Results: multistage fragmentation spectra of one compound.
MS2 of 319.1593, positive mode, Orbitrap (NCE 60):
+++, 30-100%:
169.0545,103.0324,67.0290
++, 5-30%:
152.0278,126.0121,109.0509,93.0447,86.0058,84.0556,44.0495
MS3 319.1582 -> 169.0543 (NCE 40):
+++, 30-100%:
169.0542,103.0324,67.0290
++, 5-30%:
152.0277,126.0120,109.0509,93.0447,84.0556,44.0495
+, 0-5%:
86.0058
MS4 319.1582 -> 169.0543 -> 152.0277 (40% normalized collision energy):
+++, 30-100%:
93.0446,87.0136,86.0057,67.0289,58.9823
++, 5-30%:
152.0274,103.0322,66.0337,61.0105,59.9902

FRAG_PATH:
C16H23N4OS+ -(C10H14O)-> C6H9N4S+ -(H3N)-> C6H6N3S+
PRECURSOR_TYPE: [M+H]+
Elemental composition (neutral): C16H22N4OS
Report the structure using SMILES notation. Cc1ccc(C(C)C)c(OCCSc2nc(N)cc(N)n2)c1
